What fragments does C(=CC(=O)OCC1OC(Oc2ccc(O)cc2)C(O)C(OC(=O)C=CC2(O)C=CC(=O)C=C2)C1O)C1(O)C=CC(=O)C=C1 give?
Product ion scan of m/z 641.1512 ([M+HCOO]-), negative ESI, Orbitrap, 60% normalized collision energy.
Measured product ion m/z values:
HIGH [above 30% of base peak]	109.0292 [C6H5O2-],108.0213 [C6H4O2-]
MID [5-30%]	161.0241 [C9H5O3-],117.0343 [C8H5O-],135.0449 [C8H7O2-],68.9979 [C3HO2-]
LOW [below 5%]	133.0290 [C8H5O2-],107.0499 [C7H7O-],134.0374 [C8H6O2-],85.0292 [C4H5O2-]
